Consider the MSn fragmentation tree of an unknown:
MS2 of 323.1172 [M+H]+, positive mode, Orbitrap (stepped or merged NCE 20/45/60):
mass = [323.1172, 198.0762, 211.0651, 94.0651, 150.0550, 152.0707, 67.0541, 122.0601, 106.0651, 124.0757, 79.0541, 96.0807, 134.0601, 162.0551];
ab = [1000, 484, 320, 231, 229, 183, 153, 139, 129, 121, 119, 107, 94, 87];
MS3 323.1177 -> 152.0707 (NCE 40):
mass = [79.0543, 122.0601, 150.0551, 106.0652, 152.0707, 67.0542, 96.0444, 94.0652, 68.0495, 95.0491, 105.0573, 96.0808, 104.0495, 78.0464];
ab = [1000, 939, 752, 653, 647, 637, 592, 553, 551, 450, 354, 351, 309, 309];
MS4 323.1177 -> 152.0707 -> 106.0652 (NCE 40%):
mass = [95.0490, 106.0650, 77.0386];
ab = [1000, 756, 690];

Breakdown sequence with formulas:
C14H19N4O3S+ -(C6H9N3OS)-> C8H10NO2+ -(CH2O2)-> C7H8N+
Formula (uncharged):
C14H18N4O3S
Give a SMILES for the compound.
CCCc1nnc(NC(=O)c2coc(C3CCOCC3)n2)s1
Name:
2-(oxan-4-yl)-N-(5-propyl-1,3,4-thiadiazol-2-yl)-1,3-oxazole-4-carboxamide
